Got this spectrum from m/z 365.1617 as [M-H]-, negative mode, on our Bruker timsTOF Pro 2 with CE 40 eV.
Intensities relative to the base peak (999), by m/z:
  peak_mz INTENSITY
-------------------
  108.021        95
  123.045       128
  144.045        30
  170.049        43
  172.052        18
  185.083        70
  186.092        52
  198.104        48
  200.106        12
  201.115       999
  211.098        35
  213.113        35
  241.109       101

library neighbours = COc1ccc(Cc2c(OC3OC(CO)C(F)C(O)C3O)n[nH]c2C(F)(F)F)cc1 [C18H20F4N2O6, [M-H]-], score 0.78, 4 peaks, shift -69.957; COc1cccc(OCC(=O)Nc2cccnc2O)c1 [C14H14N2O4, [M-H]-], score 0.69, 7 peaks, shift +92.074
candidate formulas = C20H22N4O3 (-0.6 ppm), C10H23FN10O2S (-5.6 ppm), C13H27N4O6P (+5.9 ppm); 66 CHNOPSFCl formulas within 10 ppm
formula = C20H22N4O3
smiles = COc1cccc(OCC(=O)Nc2ccccc2-c2nc(C(C)C)n[nH]2)c1
